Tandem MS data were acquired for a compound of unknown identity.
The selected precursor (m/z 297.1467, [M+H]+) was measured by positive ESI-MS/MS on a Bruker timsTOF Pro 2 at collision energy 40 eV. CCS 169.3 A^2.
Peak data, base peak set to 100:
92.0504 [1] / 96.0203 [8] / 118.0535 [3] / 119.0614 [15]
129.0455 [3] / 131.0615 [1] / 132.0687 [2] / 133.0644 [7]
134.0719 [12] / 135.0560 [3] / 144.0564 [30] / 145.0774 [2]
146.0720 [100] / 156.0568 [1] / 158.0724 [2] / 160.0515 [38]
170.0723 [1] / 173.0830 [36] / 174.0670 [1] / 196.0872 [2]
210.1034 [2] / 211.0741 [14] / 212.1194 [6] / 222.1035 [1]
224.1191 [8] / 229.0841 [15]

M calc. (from [M+H]+): 297.1467 - 1.0073 = 296.1394 Da
The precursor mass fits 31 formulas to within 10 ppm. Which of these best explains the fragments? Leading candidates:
C12H17FN6O2 -0.9 ppm, 89%
C13H21N4O2P -2.7 ppm, 91%
C15H16N6O +2.9 ppm, 100%
Of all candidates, C15H16N6O explains the product ions best (+2.9 ppm, RDBE 11).
Subformula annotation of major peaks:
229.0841 C10H9N6O+, loss of C5H8
211.0741 C10H7N6+, loss of C5H10O
160.0515 C8H6N3O+, loss of C7H11N3
146.0720 C8H8N3+, loss of C7H9N3O
144.0564 C8H6N3+, loss of C7H11N3O
134.0719 C7H8N3+, loss of C8H9N3O
119.0614 C7H7N2+, loss of C8H10N4O
Identity: N-(1-cyclopentyl-1H-1,3-benzodiazol-2-yl)-1H-1,2,3-triazole-4-carboxamide, C15H16N6O, structure O=C(Nc1nc2ccccc2n1C1CCCC1)c1c[nH]nn1.
